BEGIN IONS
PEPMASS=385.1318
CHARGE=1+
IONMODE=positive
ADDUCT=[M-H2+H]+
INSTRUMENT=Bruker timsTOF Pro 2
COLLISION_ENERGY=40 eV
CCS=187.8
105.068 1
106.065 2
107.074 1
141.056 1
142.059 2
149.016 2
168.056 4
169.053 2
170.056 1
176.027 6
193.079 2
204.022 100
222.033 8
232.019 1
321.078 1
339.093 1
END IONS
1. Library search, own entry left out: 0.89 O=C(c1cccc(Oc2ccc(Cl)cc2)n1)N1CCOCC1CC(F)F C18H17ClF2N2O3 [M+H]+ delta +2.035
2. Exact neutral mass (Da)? 386.1397
3. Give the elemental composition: C21H23ClN2O3
4. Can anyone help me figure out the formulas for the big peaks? 204.022 C11H7ClNO+, 176.027 C10H7ClN+
5. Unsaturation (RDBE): 11
6. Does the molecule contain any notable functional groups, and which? amide; benzene ring; pyridine; pyrrolidine; aryl chloride
7. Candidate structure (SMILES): O=C(c1cccc(Oc2ccc(Cl)cc2)n1)N1CCC2(CC(OCC)C2)C1
